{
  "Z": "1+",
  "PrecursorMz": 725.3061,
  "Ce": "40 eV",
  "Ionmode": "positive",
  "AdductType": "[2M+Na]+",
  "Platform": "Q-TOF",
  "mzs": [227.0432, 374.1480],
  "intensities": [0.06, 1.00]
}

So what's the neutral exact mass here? 351.1583. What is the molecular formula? C20H21N3O3. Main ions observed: 374.1480 C20H21N3NaO3+; 227.0432 C10H8N2NaO3+. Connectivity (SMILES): CC1c2ccccc2CCN1C(=O)NCCn1c(=O)oc2ccccc21.
